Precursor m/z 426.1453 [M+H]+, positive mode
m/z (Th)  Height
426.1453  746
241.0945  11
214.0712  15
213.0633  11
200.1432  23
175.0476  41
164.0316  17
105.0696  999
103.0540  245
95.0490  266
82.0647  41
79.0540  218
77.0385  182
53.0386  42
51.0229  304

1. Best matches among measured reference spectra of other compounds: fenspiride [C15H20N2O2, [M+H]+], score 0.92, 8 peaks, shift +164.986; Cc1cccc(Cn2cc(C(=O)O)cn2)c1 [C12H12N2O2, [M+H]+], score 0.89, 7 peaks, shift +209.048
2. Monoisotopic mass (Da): 425.1385
3. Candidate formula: C20H22F3N3O2S
4. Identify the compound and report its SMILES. O=S(=O)(CCc1ccccc1)N1CCC2CN(c3ccc(C(F)(F)F)cn3)CC21
5. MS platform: Orbitrap ID-X, MSn scans merged into one pseudo-MS2
6. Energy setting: stepped or merged NCE 20/40/45/60
